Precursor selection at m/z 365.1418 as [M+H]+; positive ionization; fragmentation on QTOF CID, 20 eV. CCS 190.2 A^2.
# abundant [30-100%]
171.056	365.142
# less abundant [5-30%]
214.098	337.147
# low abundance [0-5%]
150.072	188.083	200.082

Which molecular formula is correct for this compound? C20H17FN4O2. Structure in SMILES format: O=C(c1ccn(-c2ccccc2)n1)N1CCN(c2cccc(F)c2)C(=O)C1.
